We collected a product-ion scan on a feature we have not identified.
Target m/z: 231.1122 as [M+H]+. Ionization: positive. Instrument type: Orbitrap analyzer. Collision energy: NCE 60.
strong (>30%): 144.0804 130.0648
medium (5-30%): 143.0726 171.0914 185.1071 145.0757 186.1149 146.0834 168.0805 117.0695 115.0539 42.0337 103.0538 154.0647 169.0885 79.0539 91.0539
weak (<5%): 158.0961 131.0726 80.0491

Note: [M+H]+ assumed; M = 231.1122 - 1.0073 = 230.1049 Da.
Of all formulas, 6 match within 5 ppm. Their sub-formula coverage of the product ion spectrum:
C8H15ClN6 +1.1 ppm, 7%
C13H14N2O2 -2.6 ppm, 100%
C8H14F4N2O +3.0 ppm, 2%
C5H16ClFN6O -3.9 ppm, 3%
C6H11FN8O +4.1 ppm, 86%
Second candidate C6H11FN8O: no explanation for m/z 185.1071. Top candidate C13H14N2O2: C12H13N2+.
The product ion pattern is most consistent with C13H14N2O2 (mass error -2.6 ppm, RDBE 8).
Candidate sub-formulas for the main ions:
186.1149 C12H14N2+, loss of CHO2
185.1071 C12H13N2+, loss of formic acid (or H2O + CO) (CH2O2)
171.0914 C11H11N2+, loss of acetic acid (C2H4O2)
168.0805 C12H10N+, loss of CH5NO2
103.0538 C8H7+, loss of C5H8N2O2
Best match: Cc1cc(C)n(-c2ccc(CC(=O)O)cc2)n1 [C13H14N2O2]
